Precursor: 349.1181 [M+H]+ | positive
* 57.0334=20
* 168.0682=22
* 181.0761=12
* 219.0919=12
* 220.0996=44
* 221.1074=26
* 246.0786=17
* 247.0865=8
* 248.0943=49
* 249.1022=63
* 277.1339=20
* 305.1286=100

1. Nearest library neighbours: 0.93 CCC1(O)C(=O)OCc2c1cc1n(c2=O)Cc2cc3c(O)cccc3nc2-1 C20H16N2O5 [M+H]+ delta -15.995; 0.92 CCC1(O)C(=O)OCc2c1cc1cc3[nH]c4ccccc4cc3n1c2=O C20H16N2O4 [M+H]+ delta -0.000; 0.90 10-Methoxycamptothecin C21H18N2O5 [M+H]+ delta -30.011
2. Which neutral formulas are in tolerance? C12H26ClFN2O2S2 (0.0 ppm), C20H16N2O4 (-0.5 ppm), C9H21FN4O7S (-1.9 ppm), C20H19ClF2O (+4.5 ppm); 48 CHNOPSFCl formulas within 5 ppm
3. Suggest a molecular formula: C20H16N2O4
4. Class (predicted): Alkaloids and derivatives / Camptothecins
5. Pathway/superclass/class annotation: Alkaloids > Tryptophan alkaloids
6. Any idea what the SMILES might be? CCC1(O)C(=O)OCc2c1cc1n(c2=O)Cc2cc3ccccc3nc2-1
7. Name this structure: camptothecin
8. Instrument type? Orbitrap ID-X
9. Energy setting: 45% (normalized)
